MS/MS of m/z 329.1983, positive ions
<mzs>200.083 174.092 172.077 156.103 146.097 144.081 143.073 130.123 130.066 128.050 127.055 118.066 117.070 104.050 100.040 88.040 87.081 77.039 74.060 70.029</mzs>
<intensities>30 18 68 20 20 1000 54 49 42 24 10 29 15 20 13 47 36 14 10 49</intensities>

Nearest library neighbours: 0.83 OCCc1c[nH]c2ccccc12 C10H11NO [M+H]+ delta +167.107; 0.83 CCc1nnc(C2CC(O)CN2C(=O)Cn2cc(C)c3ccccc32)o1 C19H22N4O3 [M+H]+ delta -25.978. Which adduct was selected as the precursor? [M+H]+. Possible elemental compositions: C12H30Cl2N6 (+0.4 ppm), C16H29N2O3P (-1.7 ppm), C18H24N4O2 (+3.3 ppm), C13H24F4N4O (+7.3 ppm); 27 CHNOPSFCl formulas within 10 ppm. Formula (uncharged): C18H24N4O2. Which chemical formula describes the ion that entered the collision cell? C18H25N4O2+. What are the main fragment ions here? 200.083 C11H10N3O+; 130.123 C7H16NO+; 88.040 C3H6NO2+; 87.081 C5H11O+; 70.029 C3H4NO+. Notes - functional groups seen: amide, benzene ring, morpholine. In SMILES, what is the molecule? Cc1c(CC(=O)N2CCOC(C(C)C)C2)nnn1-c1ccccc1. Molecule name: 2-(5-methyl-1-phenyl-1H-1,2,3-triazol-4-yl)-1-[2-(propan-2-yl)morpholin-4-yl]ethan-1-one. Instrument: Bruker timsTOF Pro 2. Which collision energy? 40 eV. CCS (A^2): 186.2.
